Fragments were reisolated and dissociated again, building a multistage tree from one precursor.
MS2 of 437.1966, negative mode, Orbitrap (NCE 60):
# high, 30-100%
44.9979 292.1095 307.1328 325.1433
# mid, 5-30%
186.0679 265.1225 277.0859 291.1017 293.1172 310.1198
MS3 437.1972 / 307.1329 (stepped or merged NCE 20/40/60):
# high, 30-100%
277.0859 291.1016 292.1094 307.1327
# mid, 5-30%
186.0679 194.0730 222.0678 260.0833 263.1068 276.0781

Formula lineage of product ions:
C23H30FO7-, minus C3H11FO4 gives C20H19O3-
So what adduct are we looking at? [M+HCOO]-
What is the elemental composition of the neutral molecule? C22H29FO5
Deduced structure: C1=C2CCC3C4CC(C)C(O)(C(=O)CO)C4(C)CC(O)C3(F)C2(C)C=CC1=O
